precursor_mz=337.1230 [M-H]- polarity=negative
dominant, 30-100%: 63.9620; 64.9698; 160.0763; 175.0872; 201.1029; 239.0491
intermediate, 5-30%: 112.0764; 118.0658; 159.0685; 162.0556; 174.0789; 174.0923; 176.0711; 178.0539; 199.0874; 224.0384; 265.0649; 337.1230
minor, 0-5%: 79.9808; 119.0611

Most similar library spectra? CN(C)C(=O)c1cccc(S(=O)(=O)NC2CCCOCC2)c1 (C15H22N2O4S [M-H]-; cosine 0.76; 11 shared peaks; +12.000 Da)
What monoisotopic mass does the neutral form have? 338.1300
Candidate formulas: C10H21F3N2O7 (+0.6 ppm), C16H22N2O4S (+0.7 ppm), C15H24ClFO5 (+1.9 ppm), C17H15FN6O (+3.4 ppm); 35 CHNOPSFCl formulas within 5 ppm
What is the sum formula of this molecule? C16H22N2O4S
Annotated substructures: lactam; alcohol; sulfonamide; benzene ring
Structure, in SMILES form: O=C1CCCc2cc(S(=O)(=O)NC3CCC(O)CC3)ccc2N1
Which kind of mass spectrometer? Orbitrap ID-X
CE: 60% (normalized)
